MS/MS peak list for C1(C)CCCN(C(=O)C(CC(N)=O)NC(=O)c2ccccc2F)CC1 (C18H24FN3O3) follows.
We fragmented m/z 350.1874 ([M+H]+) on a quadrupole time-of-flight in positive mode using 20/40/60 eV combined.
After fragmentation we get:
peakList:
- {mz: 110.024, relInt: 126}
- {mz: 114.128, relInt: 462, ion: "C7H16N+"}
- {mz: 123.025, relInt: 999, ion: "C7H4FO+"}
- {mz: 140.108, relInt: 132, ion: "C8H14NO+"}
- {mz: 194.118, relInt: 529}
- {mz: 209.073, relInt: 200, ion: "C10H10FN2O2+"}
- {mz: 237.068, relInt: 230, ion: "C11H10FN2O3+"}
- {mz: 333.162, relInt: 709, ion: "C18H22FN2O3+"}
